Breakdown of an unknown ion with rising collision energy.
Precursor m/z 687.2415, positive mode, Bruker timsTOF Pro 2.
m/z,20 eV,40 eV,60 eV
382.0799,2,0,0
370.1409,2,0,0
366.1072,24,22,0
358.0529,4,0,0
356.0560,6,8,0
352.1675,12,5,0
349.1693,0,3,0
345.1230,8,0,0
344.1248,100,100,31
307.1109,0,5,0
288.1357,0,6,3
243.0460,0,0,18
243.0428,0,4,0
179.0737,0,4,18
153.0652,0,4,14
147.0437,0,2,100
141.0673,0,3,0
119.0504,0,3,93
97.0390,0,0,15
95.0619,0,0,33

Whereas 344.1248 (C17H18N3O5+) is the most intense fragment under gentle conditions, 147.0437 (C9H7O2+) prevails under harsh ones.
{"adduct": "[2M+H]+", "fragments": "344.1248 C17H18N3O5+, 179.0737 C13H9N+, 153.0652 C7H9N2O2+, 147.0437 C9H7O2+, 119.0504 C8H7O+, 97.0390 C4H5N2O+, 95.0619 C5H7N2+", "formula": "C17H17N3O5", "smiles": "Cc1noc(COC2CN(C(=O)C3Cc4ccccc4C(=O)O3)C2)n1"}
